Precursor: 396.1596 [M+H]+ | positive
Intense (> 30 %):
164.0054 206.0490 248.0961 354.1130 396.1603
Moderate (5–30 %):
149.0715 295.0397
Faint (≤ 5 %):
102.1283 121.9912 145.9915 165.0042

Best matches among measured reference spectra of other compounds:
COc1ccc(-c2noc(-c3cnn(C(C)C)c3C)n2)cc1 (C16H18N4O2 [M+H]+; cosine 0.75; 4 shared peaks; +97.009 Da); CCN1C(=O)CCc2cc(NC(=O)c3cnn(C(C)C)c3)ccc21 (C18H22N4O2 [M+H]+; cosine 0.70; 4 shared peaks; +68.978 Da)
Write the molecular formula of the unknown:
C18H25N3O5S
What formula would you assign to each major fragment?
354.1130 C15H20N3O5S+, 295.0397 C12H11N2O5S+, 149.0715 C8H9N2O+
functional_groups:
amide; sulfone; methoxy; benzene ring
Structure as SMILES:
COc1cccc(-c2noc(CS(=O)(=O)CC(=O)N(C(C)C)C(C)C)n2)c1
MS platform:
Bruker timsTOF Pro 2
CE:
20 eV
Collision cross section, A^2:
189.6
